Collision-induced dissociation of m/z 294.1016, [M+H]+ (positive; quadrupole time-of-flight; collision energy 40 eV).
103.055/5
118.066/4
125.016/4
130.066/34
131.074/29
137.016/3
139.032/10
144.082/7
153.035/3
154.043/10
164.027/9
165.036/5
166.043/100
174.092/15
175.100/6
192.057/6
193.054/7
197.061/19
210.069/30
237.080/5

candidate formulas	C14H16ClN3O2 (+4.2 ppm), C13H16N3O3P (+4.8 ppm), C12H20FNO2S2 (+8.1 ppm), C9H14ClF2N7 (-8.2 ppm); 37 CHNOPSFCl formulas within 10 ppm
formula	C14H16ClN3O2
precursor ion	C14H17ClN3O2+
fragments	210.069 C11H13ClNO+; 174.092 C11H12NO+; 166.043 C9H9ClN+; 164.027 C9H7ClN+; 154.043 C8H9ClN+; 139.032 C8H8Cl+; 131.074 C9H9N+; 130.066 C9H8N+
groups	tertiary amine, benzene ring, morpholine, aryl chloride
smiles	Cc1nonc1CN1CCOC(c2ccccc2Cl)C1
